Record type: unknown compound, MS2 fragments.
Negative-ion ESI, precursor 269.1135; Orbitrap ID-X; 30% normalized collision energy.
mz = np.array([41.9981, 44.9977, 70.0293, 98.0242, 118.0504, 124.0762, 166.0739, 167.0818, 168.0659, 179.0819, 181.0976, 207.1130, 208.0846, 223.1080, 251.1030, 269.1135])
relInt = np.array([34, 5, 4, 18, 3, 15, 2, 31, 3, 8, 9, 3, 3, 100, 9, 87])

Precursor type [M-H]-; M(neutral) = 269.1135 + 1.0073 = 270.1208 Da.
Accurate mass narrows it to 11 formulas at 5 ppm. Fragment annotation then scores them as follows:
C10H20F2N2O2S -2.1 ppm, 77%
C12H18N2O5 -2.9 ppm, 100%
C11H24FO2PS -4.0 ppm, 48%
Unlike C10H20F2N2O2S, C12H18N2O5 can explain m/z 118.0504, namely as C4H8NO3-.
The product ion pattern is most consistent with C12H18N2O5 (mass error -2.9 ppm, RDBE 5).
The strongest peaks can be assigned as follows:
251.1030 C12H15N2O4-, loss of water (H2O)
223.1080 C11H15N2O3-, loss of formic acid (or H2O + CO) (CH2O2)
181.0976 C9H13N2O2-, loss of C3H4O3
179.0819 C9H11N2O2-, loss of C3H6O3
167.0818 C8H11N2O2-, loss of C4H6O3
124.0762 C7H10NO-, loss of C5H7NO4
98.0242 C4H4NO2-, loss of C8H13NO3
44.9977 CHO2-, loss of C11H16N2O3
41.9981 CNO-, loss of C11H17NO4; cyanate
Annotation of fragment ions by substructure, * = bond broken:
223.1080 *C(C)(O)CNC(=O)c1c(C)noc1C(C)C
181.0976 *CNC(=O)c1c(C)noc1C(C)C
179.0819 *CNC(=O)c1c(C)noc1C(C)C
167.0818 *NC(=O)c1c(C)noc1C(C)C
The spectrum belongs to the C12H18N2O5 compound Cc1noc(C(C)C)c1C(=O)NCC(C)(O)C(=O)O.
Be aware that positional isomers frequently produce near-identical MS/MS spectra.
